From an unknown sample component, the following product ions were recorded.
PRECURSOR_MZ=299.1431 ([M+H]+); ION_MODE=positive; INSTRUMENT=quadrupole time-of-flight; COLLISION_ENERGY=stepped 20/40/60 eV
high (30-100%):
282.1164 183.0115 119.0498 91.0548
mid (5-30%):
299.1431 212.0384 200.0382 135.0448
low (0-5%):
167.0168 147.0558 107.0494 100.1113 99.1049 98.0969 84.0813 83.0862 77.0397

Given [M+H]+, one obtains M = 299.1431 - 1.0073 = 298.1358 Da.
Note: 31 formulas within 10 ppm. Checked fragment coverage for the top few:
C12H16F2N6O +1.5 ppm, 89%
C14H22N2O3S +2.4 ppm, 89%
C12H24F2N2S2 +3.1 ppm, 52%
C10H21F2N4O2P -4.0 ppm, 46%
C8H23N6O2PS +5.8 ppm, 47%
Both C14H22N2O3S and C12H16F2N6O annotate the same product ions, yet the formula is C14H22N2O3S (+2.4 ppm, RDBE 5).
Breaking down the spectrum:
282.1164 C14H20NO3S+, loss of ammonia (H3N)
212.0384 C9H10NO3S+, loss of C5H13N
200.0382 C8H10NO3S+, loss of C6H13N
183.0115 C8H7O3S+, loss of C6H16N2
167.0168 C8H7O2S+, loss of C6H16N2O
119.0498 C8H7O+, loss of C6H16N2O2S
91.0548 C7H7+, loss of C7H16N2O3S; benzyl/tropylium
83.0862 C6H11+, loss of C8H12N2O3S
ID: CCC(N)(CC)CNS(=O)(=O)c1ccc2c(c1)CCO2  FORMULA: C14H22N2O3S
